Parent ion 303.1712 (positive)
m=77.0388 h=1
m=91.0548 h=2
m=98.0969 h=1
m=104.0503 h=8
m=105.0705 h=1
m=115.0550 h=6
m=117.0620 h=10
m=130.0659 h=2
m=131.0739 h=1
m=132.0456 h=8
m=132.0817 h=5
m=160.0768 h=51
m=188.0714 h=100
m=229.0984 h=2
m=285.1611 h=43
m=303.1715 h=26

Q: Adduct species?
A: [M+H]+
Q: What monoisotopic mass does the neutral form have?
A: 302.1630
Q: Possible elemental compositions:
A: C17H22N2O3 (+2.9 ppm), C14H26N2O3S (-8.2 ppm), C14H23F5O (-9.9 ppm); 22 CHNOPSFCl formulas within 10 ppm
Q: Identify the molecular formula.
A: C17H22N2O3
Q: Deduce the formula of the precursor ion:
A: C17H23N2O3+
Q: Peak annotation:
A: 285.1611 C17H21N2O2+; 188.0714 C11H10NO2+; 160.0768 C10H10NO+; 132.0817 C9H10N+; 132.0456 C8H6NO+; 115.0550 C9H7+; 104.0503 C7H6N+
Q: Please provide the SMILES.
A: O=C(c1cccc(N2CCCC2=O)c1)N1CCCC(O)CC1
Q: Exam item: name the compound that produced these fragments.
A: 1-[3-(4-hydroxyazepane-1-carbonyl)phenyl]pyrrolidin-2-one
Q: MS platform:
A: Bruker timsTOF Pro 2
Q: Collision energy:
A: 20/40/60 eV combined
Q: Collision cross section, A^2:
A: 171.1
